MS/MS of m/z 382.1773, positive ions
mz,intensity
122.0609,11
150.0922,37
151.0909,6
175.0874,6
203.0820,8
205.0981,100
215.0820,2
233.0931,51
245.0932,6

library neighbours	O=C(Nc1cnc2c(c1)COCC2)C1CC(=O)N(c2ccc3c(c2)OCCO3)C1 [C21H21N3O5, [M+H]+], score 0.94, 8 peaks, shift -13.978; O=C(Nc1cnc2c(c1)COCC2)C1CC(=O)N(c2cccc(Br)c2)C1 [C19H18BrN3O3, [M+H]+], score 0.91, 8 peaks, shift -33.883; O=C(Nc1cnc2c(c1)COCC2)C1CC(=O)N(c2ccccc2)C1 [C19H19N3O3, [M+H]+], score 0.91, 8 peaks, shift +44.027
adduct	[M+H]+
neutral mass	381.1689
formula	C21H23N3O4
fragments	233.0931 C12H13N2O3+; 205.0981 C11H13N2O2+; 150.0922 C9H12NO+
smiles	CCOc1ccc(N2CC(C(=O)Nc3cnc4c(c3)COCC4)CC2=O)cc1
name	1-(4-ethoxyphenyl)-5-oxo-N-{5H,7H,8H-pyrano[4,3-b]pyridin-3-yl}pyrrolidine-3-carboxamide
instrument	Bruker timsTOF Pro 2
collision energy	40 eV
ccs	202.0
